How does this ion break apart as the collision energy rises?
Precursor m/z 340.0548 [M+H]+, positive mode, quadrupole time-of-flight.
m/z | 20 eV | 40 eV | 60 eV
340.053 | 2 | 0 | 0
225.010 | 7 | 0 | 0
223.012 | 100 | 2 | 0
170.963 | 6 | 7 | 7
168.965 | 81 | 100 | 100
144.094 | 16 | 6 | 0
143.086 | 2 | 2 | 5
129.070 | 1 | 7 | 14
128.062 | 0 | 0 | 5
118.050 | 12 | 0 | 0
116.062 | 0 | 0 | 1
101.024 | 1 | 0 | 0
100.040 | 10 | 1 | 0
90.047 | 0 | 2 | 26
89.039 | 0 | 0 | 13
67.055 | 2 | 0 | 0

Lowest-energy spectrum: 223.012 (C11H12Br+) on top. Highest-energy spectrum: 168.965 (C7H6Br+) on top.
Fragments	223.012 C11H12Br+, 168.965 C7H6Br+, 144.094 C11H12+, 118.050 C4H8NO3+, 100.040 C4H6NO2+
Formula	C15H18BrNO3
Smiles	CC(C(=O)O)C(=O)NC(c1ccc(Br)cc1)C1CCC1
